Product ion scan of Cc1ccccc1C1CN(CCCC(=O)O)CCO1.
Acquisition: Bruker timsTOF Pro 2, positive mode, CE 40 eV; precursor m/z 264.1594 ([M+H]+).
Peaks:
> 146.098 100 = C10H12N+,
> 117.071 60 = C9H9+,
> 178.124 49 = C11H16NO+,
> 87.045 41 = C4H7O2+,
> 133.089 38 = C9H11N+,
> 134.097 26 = C9H12N+,
> 105.071 22 = C8H9+,
> 144.082 22 = C10H10N+
Ion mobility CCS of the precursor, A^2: 162.7
